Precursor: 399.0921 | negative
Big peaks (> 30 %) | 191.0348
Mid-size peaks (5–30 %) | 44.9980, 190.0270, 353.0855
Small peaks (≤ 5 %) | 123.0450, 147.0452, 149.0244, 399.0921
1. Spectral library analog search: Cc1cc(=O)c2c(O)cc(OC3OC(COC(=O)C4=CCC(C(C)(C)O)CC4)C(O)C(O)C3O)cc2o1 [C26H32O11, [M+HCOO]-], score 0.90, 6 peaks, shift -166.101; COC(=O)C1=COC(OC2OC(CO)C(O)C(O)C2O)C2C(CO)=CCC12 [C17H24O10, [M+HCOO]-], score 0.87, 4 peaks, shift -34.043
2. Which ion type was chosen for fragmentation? [M+HCOO]-
3. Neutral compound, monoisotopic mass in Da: 354.0951
4. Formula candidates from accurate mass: C21H14N4S (-0.1 ppm), C15H13F3N4O3 (-0.2 ppm), C16H18O9 (-3.3 ppm), C19H21Cl2FO (-4.1 ppm); 60 CHNOPSFCl formulas within 5 ppm
5. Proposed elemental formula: C16H18O9
6. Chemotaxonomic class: Organooxygen compounds / Carbohydrates and carbohydrate conjugates
7. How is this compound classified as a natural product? Polyketides; Chromanes
8. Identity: Undulatoside A
9. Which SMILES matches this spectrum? Cc1cc(=O)c2c(O)cc(OC3OC(CO)C(O)C(O)C3O)cc2o1
10. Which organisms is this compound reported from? Sinoadina racemosa, Pancratium biflorum, among others
11. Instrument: Orbitrap ID-X
12. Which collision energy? stepped or merged NCE 15/20/60
